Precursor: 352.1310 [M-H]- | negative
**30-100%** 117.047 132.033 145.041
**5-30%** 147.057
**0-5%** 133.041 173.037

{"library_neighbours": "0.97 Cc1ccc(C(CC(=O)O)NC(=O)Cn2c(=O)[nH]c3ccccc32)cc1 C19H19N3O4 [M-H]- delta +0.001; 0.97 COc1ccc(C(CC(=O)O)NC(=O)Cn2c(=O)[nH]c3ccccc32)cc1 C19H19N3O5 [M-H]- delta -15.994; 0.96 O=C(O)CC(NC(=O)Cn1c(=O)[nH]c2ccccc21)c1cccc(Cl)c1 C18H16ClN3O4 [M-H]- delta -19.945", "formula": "C19H19N3O4", "fragments": "147.057 C8H7N2O-, 145.041 C8H5N2O-, 133.041 C7H5N2O-, 132.033 C7H4N2O-, 117.047 C7H5N2-", "groups": "carboxylic acid, amide, benzene ring, imidazole", "smiles": "C(C(=O)NC(CC(=O)O)c1ccccc1C)n1c(=O)[nH]c2ccccc21", "instrument": "Bruker timsTOF Pro 2", "collision_energy": "60 eV", "ccs": "182.7"}
